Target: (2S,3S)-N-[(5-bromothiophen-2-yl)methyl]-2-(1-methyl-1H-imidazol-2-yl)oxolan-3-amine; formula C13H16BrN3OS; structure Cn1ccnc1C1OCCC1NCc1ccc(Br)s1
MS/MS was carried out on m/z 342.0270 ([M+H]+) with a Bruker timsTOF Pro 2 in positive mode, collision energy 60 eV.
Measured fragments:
+ <5%: m/z 130.950	95.060 [C5H7N2+]	68.980
++ 5-30%: m/z 94.996 [C5H3S+]	69.987
+++ >30%: m/z 174.922 [C5H4BrS+]	96.004 [C5H4S+]
